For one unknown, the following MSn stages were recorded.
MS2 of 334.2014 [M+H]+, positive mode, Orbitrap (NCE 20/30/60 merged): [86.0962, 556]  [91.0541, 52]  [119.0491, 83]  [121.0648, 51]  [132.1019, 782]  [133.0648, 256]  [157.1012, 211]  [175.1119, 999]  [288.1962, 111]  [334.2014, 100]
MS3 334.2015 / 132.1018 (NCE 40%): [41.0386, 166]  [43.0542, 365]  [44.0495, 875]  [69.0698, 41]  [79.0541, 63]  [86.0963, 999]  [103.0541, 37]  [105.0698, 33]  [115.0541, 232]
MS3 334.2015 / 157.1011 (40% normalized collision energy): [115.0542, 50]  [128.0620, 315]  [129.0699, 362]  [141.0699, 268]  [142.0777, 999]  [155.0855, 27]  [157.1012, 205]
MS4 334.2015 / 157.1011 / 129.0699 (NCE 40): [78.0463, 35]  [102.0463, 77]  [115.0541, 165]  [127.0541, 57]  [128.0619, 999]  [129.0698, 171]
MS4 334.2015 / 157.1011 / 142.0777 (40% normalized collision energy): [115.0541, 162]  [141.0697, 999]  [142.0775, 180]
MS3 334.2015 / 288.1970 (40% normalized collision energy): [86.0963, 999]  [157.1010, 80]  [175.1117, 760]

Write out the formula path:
C19H28NO4+, minus C13H14O2 gives C6H14NO2+
C19H28NO4+, minus C7H15NO4 gives C12H13+, minus C2H4 gives C10H9+
C19H28NO4+, minus C7H15NO4 gives C12H13+, minus CH3 gives C11H10+
C19H28NO4+, minus CH2O2 gives C18H26NO2+
FORMULA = C19H27NO4
CLASS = Carboxylic acids and derivatives
SMILES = CC(C)CC(NC(=O)Cc1ccc2c(c1)CCC(C)(C)O2)C(=O)O
